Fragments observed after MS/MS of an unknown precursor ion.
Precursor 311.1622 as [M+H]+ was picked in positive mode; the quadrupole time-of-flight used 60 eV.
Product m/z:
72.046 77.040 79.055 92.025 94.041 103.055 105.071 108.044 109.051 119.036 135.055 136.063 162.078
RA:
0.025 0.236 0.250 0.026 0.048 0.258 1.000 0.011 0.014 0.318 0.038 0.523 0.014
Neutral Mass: 310.1542
Precursor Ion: C16H19N6O+
Fragments: 136.063 C5H6N5+; 119.036 C5H3N4+; 105.071 C8H9+; 103.055 C8H7+; 79.055 C6H7+; 77.040 C6H5+
Diagnostic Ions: 136.063 = protonated adenine, 77.040 = phenyl
Formula: C16H18N6O
Rdbe: 11
Groups: amide; benzene ring; imidazole; pyrimidine
Smiles: CC(NC(=O)CCn1cnc2c(N)ncnc21)c1ccccc1
